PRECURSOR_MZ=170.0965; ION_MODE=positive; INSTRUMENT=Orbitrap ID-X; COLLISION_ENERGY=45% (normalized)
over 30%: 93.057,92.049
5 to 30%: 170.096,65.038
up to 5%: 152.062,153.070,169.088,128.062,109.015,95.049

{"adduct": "[M+H]+", "formula": "C12H11N", "precursor_ion": "C12H12N+", "fragments": "153.070 C12H9+, 152.062 C12H8+, 93.057 C6H7N+, 92.049 C6H6N+", "class": "Benzenoids > Benzene and substituted derivatives", "smiles": "c1ccc(Nc2ccccc2)cc1", "name": "Diphenylamine"}
